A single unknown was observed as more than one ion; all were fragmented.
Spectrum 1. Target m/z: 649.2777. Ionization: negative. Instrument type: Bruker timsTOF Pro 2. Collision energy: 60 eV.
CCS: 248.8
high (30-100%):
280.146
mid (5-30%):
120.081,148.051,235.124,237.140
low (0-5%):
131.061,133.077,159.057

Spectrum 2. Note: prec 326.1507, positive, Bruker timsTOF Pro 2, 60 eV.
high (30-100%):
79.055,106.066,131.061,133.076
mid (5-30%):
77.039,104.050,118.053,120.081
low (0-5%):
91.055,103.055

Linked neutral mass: 325.1425 from 649.2777 as [2M-H]-, 325.1434 from 326.1507 as [M+H]+
1. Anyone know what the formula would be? C18H19N3O3
2. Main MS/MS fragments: from the [2M-H]- precursor, 280.146 C17H18N3O-; 159.057 C9H7N2O-; 148.051 C7H6N3O-; 120.081 C8H10N-
3. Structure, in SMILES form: CC(C(=O)O)c1cccc(NC(=O)C2CCc3ncncc3C2)c1
